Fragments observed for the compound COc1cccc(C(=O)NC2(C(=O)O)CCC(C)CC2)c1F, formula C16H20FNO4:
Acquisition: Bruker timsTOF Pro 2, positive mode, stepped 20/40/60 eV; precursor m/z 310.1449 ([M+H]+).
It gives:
strong (>30%): 153.0356 264.1402
medium (5-30%): 77.0388 95.0295 110.0166 125.0401
weak (<5%): 97.0453 112.1127
